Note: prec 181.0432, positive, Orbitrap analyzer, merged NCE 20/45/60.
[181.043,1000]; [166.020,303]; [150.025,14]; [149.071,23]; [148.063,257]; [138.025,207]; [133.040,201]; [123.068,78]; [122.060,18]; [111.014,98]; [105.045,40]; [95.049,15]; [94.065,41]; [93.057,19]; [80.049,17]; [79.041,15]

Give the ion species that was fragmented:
[M+H]+
Formula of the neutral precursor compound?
C8H8N2OS
Class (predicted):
Benzimidazoles
Propose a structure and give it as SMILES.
COc1ccc2[nH]c(=S)[nH]c2c1
